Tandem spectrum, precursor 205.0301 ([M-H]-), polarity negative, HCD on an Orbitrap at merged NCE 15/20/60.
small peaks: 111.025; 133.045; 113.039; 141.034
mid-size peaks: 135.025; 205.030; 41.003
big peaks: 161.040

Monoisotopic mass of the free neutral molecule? 206.0379
Exercise: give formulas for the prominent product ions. 161.040 C10H6FO-; 111.025 C6H4FO-
Deduce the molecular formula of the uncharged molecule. C11H7FO3
Rings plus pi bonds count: 8
Proposed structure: O=C(O)c1cc(F)ccc1-c1ccoc1
What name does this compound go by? 5-fluoro-2-(furan-3-yl)benzoic acid
